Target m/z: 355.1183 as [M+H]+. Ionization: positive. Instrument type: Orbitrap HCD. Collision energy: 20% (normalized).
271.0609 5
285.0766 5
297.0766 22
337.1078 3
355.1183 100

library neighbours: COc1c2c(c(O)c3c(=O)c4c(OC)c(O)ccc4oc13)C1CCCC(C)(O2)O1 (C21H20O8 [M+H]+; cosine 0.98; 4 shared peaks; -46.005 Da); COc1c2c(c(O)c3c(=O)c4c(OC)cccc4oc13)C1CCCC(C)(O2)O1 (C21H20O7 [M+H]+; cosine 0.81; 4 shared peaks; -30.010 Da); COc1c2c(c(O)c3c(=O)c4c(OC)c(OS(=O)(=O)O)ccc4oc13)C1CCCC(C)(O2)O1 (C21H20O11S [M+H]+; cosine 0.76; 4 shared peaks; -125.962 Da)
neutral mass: 354.1103
formula: C20H18O6
class: Benzopyrans / 1-benzopyrans
smiles: COc1cccc2oc3cc4c(c(O)c3c(=O)c12)C1CCCC(C)(O4)O1
name: Chaetoxanthone B
